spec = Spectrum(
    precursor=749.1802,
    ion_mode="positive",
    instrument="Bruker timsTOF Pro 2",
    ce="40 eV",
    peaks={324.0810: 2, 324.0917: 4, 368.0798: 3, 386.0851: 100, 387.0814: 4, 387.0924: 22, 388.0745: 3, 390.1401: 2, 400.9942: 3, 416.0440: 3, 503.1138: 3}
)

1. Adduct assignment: [2M+Na]+
2. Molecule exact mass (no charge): 363.0952
3. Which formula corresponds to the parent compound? C15H19F2NO5S
